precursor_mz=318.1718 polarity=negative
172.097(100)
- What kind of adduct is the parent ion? [M-H]-
- Which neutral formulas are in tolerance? C18H25NO4 (+2.3 ppm), C16H22FN5O (-5.5 ppm), C19H26FNS (+6.5 ppm), C18H26ClN3 (-7.7 ppm); 20 CHNOPSFCl formulas within 10 ppm
- Which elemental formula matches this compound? C18H25NO4
- Proposed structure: Cc1ccc(C)c(CC(=O)N(CCC(=O)O)C2CCOCC2)c1
- Instrument: Bruker timsTOF Pro 2
- Collision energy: 20 eV
- Collision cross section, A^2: 184.9
